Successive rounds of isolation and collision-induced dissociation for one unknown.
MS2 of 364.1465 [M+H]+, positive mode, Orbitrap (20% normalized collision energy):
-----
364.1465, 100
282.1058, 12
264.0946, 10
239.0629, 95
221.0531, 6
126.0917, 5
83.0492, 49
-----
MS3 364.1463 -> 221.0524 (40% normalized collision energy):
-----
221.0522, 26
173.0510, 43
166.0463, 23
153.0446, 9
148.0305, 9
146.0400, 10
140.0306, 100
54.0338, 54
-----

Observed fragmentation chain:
C18H20F2N3O3+ -(C7H13NO2)-> C11H7F2N2O+
FORMULA	C18H19F2N3O3
SMILES	Cc1cn(-c2c(F)cccc2F)nc1C(=O)N1CCOCC12CCOC2
